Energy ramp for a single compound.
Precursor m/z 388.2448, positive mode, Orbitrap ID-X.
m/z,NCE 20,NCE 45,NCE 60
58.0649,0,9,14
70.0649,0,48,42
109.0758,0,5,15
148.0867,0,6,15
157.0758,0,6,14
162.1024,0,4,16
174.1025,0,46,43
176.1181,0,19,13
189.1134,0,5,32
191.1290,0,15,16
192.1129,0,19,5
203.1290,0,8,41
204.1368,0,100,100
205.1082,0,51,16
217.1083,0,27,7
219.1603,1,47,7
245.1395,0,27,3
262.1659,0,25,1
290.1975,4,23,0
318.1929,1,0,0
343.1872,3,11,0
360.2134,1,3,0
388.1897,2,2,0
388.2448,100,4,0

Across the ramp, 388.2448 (C19H30N7O2+) is the base peak at the low end and 204.1368 (C11H16N4+) at the high end.
{"adduct": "[M+H]+", "fragments": "343.1872 C17H23N6O2+, 290.1975 C15H24N5O+, 262.1659 C13H20N5O+, 245.1395 C13H17N4O+, 219.1603 C12H19N4+, 217.1083 C11H13N4O+, 205.1082 C10H13N4O+, 204.1368 C11H16N4+", "formula": "C19H29N7O2", "smiles": "CCc1noc(CN(C)C(=O)c2nc(C)c(C)c(N3CCC(N(C)C)C3)n2)n1"}
